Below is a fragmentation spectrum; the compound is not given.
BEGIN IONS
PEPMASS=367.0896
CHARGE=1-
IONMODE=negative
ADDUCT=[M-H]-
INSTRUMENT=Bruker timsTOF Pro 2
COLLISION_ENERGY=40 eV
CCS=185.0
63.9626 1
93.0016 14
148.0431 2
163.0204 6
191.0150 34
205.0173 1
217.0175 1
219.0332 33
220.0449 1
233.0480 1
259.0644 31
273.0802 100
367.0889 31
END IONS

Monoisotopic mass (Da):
368.0961
Formula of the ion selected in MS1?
C17H20ClN2O3S-
What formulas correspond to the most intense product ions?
273.0802 C15H14ClN2O-, 259.0644 C14H12ClN2O-, 219.0332 C11H8ClN2O-, 93.0016 C2H5O2S-
Q: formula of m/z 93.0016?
C2H5O2S-
For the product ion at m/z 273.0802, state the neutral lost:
C2H6O2S
Identify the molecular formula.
C17H21ClN2O3S
Total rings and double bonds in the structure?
8
Which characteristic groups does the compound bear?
amide; benzene ring; indole; piperidine; aryl chloride
Candidate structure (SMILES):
C(=O)(c1c(C)[nH]c2ccc(Cl)cc12)N1CCC(S(=O)(=O)CC)CC1
